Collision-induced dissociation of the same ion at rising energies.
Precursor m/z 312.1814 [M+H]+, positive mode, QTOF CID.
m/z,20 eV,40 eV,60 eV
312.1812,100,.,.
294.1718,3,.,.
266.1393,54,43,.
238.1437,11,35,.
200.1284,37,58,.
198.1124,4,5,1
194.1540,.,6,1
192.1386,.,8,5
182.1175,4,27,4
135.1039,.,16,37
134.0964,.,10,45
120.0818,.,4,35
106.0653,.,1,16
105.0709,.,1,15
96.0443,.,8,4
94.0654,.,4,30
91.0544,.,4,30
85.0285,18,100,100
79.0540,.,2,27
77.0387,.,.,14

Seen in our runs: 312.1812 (C16H26NO5+) tops the low-energy scan, 85.0285 (C4H5O2+) tops the high-energy scan.
- Annotate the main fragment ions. 266.1393 C14H20NO4+, 238.1437 C13H20NO3+, 200.1284 C10H18NO3+, 182.1175 C10H16NO2+, 135.1039 C9H13N+, 134.0964 C9H12N+, 120.0818 C8H10N+, 106.0653 C7H8N+
- Based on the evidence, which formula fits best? C16H25NO5
- Structure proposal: CCOC1CC1C(=O)N1CCC(C2OCCC2C(=O)O)CC1
- Name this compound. (2S)-2-[1-(2-ethoxycyclopropanecarbonyl)piperidin-4-yl]oxolane-3-carboxylic acid
